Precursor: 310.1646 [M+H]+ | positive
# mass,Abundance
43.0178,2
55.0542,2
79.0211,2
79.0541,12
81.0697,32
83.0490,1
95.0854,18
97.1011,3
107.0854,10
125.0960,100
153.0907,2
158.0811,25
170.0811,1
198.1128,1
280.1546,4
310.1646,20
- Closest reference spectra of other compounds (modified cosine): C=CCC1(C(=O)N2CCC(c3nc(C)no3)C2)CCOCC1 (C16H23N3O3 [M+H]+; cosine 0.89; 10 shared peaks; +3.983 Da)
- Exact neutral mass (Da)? 309.1576
- Which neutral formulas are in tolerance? C16H23NO5 (-1.0 ppm), C12H19F4N5 (-1.1 ppm), C9H20FN7O4 (+4.0 ppm); 11 CHNOPSFCl formulas within 5 ppm
- Provide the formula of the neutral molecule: C16H23NO5
- What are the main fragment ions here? 280.1546 C15H22NO4+, 158.0811 C7H12NO3+, 125.0960 C8H13O+, 107.0854 C8H11+, 95.0854 C7H11+, 81.0697 C6H9+, 79.0541 C6H7+
- Which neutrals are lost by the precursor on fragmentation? CH2O (formaldehyde) to 280.1546
- Putative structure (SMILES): O=C(O)C12COCC1CN(C(=O)C1(C3CC3)CCOCC1)C2
- MS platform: Orbitrap ID-X
- Energy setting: 20% (normalized)
